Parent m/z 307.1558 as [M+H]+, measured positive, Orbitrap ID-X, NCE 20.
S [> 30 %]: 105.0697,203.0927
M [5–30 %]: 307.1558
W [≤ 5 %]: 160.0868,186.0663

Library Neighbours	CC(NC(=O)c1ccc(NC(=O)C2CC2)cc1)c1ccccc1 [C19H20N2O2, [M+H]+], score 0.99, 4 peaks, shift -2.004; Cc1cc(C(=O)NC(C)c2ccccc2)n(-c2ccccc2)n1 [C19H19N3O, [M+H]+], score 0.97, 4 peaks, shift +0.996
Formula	C18H18N4O
Fragments	203.0927 C10H11N4O+, 186.0663 C10H8N3O+, 105.0697 C8H9+
Rdbe	12
Smiles	Cc1c(C(=O)NC(C)c2ccccc2)cnn1-c1ccccn1
